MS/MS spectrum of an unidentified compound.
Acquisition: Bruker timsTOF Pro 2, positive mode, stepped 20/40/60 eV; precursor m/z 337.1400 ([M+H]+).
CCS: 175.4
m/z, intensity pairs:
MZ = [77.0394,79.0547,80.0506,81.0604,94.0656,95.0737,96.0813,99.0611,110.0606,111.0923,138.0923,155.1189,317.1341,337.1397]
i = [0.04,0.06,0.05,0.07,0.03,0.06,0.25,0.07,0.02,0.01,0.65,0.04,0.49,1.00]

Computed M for [M+H]+: 337.1400 - 1.0073 = 336.1327
Taking C14H22F2N2O3S from the 64 candidates at 10 ppm (+2.4 ppm error, RDBE 4).
What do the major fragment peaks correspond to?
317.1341 C14H22FN2O3S+, loss of hydrogen fluoride (FH)
155.1189 C8H15N2O+, loss of C6H8F2O2S
99.0611 C6H8F+, loss of C8H15FN2O3S
96.0813 C6H10N+, loss of C8H13F2NO3S
95.0737 C6H9N+, loss of C8H14F2NO3S
94.0656 C6H8N+, loss of C8H15F2NO3S
79.0547 C6H7+, loss of C8H16F2N2O3S
Suggested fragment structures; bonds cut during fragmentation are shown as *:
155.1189 *NC(C)Cc1c(C)noc1C
Matched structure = 1-(3,3-difluorocyclopentyl)-N-[1-(3,5-dimethyl-1,2-oxazol-4-yl)propan-2-yl]methanesulfonamide, C14H22F2N2O3S, c1(C)noc(C)c1CC(C)NS(=O)(=O)CC1CCC(F)(F)C1
